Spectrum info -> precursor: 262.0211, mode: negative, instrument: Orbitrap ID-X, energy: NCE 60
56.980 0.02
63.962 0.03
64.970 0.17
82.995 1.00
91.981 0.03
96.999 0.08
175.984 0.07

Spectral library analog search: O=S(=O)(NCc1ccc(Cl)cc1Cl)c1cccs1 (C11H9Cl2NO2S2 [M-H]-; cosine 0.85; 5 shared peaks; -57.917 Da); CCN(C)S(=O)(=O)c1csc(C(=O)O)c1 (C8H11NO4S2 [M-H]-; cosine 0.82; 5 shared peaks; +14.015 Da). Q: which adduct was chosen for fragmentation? [M-H]-. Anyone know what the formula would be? C9H13NO4S2. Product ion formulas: 175.984 C5H6NO2S2-; 82.995 C4H3S-; 64.970 HO2S-. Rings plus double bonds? 4. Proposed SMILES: C(=O)(O)C(C)(C)N(C)S(=O)(=O)c1cccs1.
